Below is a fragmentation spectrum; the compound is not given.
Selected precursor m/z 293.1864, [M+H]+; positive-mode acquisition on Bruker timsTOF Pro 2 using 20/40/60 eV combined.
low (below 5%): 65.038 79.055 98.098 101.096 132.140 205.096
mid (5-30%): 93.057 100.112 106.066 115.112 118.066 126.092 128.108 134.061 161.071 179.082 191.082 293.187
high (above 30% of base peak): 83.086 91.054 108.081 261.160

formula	C16H24N2O3
smiles	CCCCC(COC)NC(=O)C(=O)Nc1ccccc1C
